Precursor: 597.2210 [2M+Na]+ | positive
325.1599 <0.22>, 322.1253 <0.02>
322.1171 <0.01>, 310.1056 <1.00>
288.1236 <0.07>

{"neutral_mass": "287.1158", "formula": "C16H17NO4", "fragments": "310.1056 C16H17NNaO4+", "instrument": "Bruker timsTOF Pro 2", "collision_energy": "20 eV", "ccs": "249.7"}
